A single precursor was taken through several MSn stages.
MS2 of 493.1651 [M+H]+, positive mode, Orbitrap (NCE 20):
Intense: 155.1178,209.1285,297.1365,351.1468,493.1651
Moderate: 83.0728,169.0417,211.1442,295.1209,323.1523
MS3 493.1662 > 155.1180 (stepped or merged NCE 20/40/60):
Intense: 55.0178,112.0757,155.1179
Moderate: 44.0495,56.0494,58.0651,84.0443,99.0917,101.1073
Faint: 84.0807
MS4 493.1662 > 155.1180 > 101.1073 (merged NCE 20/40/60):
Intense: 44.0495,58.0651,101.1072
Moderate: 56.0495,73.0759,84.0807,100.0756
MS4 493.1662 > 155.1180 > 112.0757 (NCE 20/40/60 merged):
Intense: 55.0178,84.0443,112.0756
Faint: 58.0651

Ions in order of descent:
C25H31Cl2N2O4+ -(C17H16Cl2O3)-> C8H15N2O+ -(C3H2O)-> C5H13N2+
C25H31Cl2N2O4+ -(C17H16Cl2O3)-> C8H15N2O+ -(C2H5N)-> C6H10NO+
{"formula": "C25H30Cl2N2O4", "smiles": "Cc1cc(Cl)ccc1OC(C)C(=O)N1CCCN(C(=O)C(C)Oc2ccc(Cl)cc2C)CC1", "name": "1,4-bis[2-(4-chloro-2-methylphenoxy)propanoyl]-1,4-diazepane"}
